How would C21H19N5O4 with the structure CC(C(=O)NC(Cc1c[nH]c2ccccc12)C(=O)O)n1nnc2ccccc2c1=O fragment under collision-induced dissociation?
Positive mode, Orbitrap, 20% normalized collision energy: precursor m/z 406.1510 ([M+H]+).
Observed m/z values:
290.0815 ... 100
261.1023 ... 41
231.1131 ... 38 C13H15N2O2+
191.0817 ... 41
188.0708 ... 84 C11H10NO2+
187.1232 ... 67 C12H15N2+
159.0918 ... 38 C10H11N2+
146.0602 ... 89
